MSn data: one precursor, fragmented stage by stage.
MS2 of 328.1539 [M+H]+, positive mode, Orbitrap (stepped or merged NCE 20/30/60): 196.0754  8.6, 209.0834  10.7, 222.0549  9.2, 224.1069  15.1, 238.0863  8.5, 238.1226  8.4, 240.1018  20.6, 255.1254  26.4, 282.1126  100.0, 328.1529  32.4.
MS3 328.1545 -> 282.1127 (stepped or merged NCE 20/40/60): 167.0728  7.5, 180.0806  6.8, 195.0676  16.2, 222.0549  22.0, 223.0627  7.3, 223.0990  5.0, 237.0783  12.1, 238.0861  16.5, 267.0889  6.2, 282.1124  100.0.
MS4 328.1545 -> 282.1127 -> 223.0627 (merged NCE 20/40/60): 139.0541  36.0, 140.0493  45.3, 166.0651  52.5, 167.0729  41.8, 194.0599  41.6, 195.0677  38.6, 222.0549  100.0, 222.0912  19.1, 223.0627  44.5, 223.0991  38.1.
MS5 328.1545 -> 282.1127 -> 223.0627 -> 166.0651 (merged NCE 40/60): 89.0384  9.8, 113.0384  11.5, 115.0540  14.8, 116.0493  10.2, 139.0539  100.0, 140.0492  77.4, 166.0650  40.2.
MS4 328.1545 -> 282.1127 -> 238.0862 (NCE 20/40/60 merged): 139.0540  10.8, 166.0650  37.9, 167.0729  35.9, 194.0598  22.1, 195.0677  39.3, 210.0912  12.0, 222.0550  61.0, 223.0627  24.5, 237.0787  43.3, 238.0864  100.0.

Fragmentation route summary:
C19H22NO4+ -(C2H6O)-> C17H16NO3+ -(C3H7O)-> C14H9NO2+
C19H22NO4+ -(C2H6O)-> C17H16NO3+ -(C2H4O)-> C15H12NO2+
Question: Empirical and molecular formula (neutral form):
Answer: C19H21NO4
Question: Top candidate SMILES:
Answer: O=C(OCC)c1c(C)n(CCO)c2c1cc(OC)c1ccccc12
